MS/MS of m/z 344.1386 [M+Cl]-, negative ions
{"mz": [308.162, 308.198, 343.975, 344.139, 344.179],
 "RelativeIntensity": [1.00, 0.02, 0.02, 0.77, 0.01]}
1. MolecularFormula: C16H19N7
2. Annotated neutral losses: ClH (hydrogen chloride) to 308.162
3. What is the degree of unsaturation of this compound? 11
4. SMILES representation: c1ccc(CN2CCC(Nc3ccc4nnnn4n3)CC2)cc1
5. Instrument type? Orbitrap ID-X
6. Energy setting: NCE 15%
